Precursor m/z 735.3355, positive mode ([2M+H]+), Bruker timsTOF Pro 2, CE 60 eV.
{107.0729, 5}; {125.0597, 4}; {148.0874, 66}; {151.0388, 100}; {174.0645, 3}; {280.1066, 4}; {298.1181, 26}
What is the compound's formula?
C19H21N5O3
Precursor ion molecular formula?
C38H43N10O6+
Major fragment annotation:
151.0388 C8H7O3+, 125.0597 C7H9O2+, 107.0729 C7H9N+
Top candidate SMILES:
COc1ccc(C(=O)Nc2cc(-n3cnnn3)ccc2C)c(OC(C)C)c1
